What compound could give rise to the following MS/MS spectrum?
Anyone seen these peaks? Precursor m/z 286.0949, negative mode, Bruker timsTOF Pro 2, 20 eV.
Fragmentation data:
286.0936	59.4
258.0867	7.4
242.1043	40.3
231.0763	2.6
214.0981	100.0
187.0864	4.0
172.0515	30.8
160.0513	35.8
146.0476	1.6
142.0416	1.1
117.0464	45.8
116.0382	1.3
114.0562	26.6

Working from [M-H]-: M = 286.0949 + 1.0073 = 287.1022 Da.
A 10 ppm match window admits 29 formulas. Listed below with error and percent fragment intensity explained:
C13H13N5O3 +1.2 ppm, 100%
C10H14FN5O4 -2.8 ppm, 90%
C11H18N3O4P -4.6 ppm, 89%
On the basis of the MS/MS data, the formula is C13H13N5O3 (+1.2 ppm; 10 rings and double bonds).
With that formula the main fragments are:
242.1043 C12H12N5O-, loss of carbon dioxide (CO2)
114.0562 C5H8NO2-, loss of C8H4N4O
Formula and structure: C13H13N5O3; O=C(O)C1CCN(C(=O)c2ccc(-n3cnnn3)cc2)C1
